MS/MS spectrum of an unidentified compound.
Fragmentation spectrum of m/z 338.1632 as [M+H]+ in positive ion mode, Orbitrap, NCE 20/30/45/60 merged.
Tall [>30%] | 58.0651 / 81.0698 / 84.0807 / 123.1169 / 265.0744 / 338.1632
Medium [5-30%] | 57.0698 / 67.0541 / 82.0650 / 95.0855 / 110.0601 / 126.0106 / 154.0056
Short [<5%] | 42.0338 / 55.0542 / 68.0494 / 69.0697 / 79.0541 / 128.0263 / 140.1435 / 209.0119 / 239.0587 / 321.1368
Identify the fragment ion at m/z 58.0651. C3H8N+. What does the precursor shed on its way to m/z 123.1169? C8H10ClN3O2. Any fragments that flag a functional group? 84.0807 = tetrahydropyridinium (piperidine type); 57.0698 = butyl cation. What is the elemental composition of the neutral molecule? C17H24ClN3O2. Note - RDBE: 7. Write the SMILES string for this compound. CC1(C)CC(NC(=O)C(=O)Nc2ccc(Cl)cc2)CC(C)(C)N1.
